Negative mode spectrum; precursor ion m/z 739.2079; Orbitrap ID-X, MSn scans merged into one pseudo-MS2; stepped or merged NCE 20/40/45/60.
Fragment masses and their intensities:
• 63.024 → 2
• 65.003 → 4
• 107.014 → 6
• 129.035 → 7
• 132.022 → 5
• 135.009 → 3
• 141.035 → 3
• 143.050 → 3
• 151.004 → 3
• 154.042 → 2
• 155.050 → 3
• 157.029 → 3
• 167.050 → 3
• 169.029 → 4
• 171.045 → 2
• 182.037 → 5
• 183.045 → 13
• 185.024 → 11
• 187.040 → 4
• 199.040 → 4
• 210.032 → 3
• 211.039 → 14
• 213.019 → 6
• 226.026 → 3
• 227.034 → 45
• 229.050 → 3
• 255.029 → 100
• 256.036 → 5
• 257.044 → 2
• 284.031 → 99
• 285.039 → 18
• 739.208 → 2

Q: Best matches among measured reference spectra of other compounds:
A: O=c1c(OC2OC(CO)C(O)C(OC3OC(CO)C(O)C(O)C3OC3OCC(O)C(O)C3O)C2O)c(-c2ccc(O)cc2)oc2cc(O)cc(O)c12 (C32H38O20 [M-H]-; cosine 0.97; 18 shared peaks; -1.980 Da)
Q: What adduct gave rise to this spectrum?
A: [M-H]-
Q: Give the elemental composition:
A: C33H40O19
Q: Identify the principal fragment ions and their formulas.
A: 285.039 C15H9O6-, 284.031 C15H8O6-, 255.029 C14H7O5-
Q: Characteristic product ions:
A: 151.004 = flavonoid A-ring RDA ion (1,3A-)
Q: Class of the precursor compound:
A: Phenylpropanoids and polyketides > Flavonoids > Flavonoid glycosides
Q: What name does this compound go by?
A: Clitorin
Q: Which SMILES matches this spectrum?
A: CC1OC(OCC2OC(Oc3c(-c4ccc(O)cc4)oc4cc(O)cc(O)c4c3=O)C(OC3OC(C)C(O)C(O)C3O)C(O)C2O)C(O)C(O)C1O
Q: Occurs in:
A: Lysimachia nummularia, Lysimachia fortunei, Lysimachia christinae and others
